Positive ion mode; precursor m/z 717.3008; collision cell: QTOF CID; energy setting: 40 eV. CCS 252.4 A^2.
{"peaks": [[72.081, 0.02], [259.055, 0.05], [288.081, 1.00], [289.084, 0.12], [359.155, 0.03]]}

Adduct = [2M+H]+
Formula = C18H22N4O2S
Precursor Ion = C36H45N8O4S2+
Smiles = Cc1cccc(NC(=O)c2csc(CCN)n2)c1C(=O)N1CCCC1
